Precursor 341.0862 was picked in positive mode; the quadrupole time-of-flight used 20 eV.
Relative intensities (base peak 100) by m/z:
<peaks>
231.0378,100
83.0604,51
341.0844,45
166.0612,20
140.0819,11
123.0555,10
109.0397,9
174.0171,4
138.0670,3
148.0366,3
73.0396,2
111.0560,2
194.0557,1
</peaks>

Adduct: [M+H]+
Neutral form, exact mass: 340.0783
Proposed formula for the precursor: C14H12F3N4O3+
Which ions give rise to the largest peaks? 231.0378 C9H6F3N2O2+, 166.0612 C7H8N3O2+, 83.0604 C4H7N2+
Note: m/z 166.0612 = C7H8N3O2+
Neutral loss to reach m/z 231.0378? C5H6N2O
Based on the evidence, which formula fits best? C14H11F3N4O3
How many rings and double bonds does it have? 10
Functional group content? amide, benzene ring, aryl fluoride
Can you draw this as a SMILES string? O=C(NCc1nc(C2CC2)no1)C(=O)Nc1ccc(F)c(F)c1F
